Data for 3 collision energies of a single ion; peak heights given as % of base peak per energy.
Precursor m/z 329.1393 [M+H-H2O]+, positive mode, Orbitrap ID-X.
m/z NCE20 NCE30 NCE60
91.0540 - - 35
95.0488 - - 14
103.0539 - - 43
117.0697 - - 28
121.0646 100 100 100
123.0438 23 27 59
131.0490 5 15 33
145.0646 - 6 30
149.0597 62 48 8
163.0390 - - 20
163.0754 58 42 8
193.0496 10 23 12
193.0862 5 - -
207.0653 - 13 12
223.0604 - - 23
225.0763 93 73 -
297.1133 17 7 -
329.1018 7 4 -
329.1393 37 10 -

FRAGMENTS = 207.0653 C11H11O4+; 163.0754 C10H11O2+; 163.0390 C9H7O3+; 149.0597 C9H9O2+; 145.0646 C10H9O+; 131.0490 C9H7O+; 123.0438 C7H7O2+; 121.0646 C8H9O+
FORMULA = C19H22O6
SMILES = C(Cc1ccc(O)c(O)c1)C(=O)CCC(O)Cc1ccc(O)c(O)c1
